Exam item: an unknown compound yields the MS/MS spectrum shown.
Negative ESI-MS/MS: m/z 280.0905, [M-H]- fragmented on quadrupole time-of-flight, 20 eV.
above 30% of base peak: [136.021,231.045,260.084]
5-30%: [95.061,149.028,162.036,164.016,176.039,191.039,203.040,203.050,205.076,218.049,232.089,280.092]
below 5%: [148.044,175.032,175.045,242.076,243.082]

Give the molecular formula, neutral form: C13H13F2N3O2
Structure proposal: CCn1cc(OCC(=O)Nc2ccc(F)cc2F)cn1
